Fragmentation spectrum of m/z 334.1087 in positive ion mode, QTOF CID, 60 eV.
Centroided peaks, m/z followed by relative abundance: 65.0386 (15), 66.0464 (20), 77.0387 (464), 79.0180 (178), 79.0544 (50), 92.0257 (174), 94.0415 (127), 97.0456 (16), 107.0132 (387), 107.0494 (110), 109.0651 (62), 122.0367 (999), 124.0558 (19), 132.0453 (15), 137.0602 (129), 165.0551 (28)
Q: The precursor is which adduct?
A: [M+H]+
Q: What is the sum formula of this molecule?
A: C17H16FNO5
Q: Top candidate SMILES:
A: N(C(=O)c1cc(OC)cc(OC)c1)C(C(=O)O)c1ccccc1F
